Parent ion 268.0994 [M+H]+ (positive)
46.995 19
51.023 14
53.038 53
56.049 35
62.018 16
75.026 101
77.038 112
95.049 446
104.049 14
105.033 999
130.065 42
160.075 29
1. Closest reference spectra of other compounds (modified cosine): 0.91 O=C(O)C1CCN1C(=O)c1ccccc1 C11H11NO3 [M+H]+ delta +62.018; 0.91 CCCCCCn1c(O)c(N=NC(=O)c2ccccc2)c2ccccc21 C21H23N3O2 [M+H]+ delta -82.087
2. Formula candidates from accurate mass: C8H18ClN5OS (+0.2 ppm), C13H17NO3S (-3.0 ppm), C11H11F2N5O (-3.9 ppm); 7 CHNOPSFCl formulas within 5 ppm
3. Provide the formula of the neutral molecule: C13H17NO3S
4. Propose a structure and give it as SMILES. CCSCCC(NC(=O)c1ccccc1)C(=O)O
5. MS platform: Orbitrap ID-X
6. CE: NCE 60
